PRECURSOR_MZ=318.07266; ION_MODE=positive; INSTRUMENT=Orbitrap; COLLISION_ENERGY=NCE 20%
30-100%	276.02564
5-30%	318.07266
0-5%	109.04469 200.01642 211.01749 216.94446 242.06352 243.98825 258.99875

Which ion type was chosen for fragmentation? [M+H]+. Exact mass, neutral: 317.0657. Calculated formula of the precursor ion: C15H16N3OS2+. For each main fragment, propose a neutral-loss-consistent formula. 276.02564 C12H10N3OS2+; 258.99875 C12H7N2OS2+. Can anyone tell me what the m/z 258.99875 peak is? C12H7N2OS2+. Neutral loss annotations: C3H6 (propene) to 276.02564. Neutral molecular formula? C15H15N3OS2. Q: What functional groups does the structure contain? thioether, benzene ring, thiophene, pyrimidine. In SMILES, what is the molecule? CC(C)Sc1nc2sc(-c3ccccc3)cc2c(=O)n1N.
